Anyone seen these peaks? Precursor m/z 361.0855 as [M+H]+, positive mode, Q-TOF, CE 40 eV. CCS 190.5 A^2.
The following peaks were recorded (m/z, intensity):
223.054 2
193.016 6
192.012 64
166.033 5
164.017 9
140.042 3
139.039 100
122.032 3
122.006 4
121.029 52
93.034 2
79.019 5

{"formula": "C17H16N2O5S", "name": "2-methyl-5-{[N-methyl-1-(3-oxo-3,4-dihydro-2H-1,4-benzothiazin-6-yl)formamido]methyl}furan-3-carboxylic acid", "smiles": "c1(C(=O)N(C)Cc2cc(C(=O)O)c(C)o2)ccc2c(c1)NC(=O)CS2"}
